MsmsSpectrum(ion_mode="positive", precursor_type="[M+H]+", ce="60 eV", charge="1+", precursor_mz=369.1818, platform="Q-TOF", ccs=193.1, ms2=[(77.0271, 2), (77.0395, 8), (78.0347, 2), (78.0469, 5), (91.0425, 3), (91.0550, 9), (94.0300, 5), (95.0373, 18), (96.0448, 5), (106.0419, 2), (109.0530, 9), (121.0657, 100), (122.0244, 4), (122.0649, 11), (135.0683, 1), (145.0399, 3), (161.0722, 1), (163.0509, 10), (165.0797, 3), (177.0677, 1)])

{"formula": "C21H24N2O4", "groups": "amide, methoxy, benzene ring, pyridine", "smiles": "COc1ccc(CN(C(=O)c2ccnc(OC3CCOC3)c2)C2CC2)cc1"}
